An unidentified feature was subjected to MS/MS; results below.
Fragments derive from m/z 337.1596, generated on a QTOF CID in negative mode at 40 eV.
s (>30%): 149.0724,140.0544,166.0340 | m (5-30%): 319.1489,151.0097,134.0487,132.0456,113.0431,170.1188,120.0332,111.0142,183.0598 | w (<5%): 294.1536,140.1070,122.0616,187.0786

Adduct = [M-H]-
Formula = C17H26N2O3S
Smiles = CCc1sc(NC(=O)CCCC2CCOCC2)c(C(N)=O)c1C
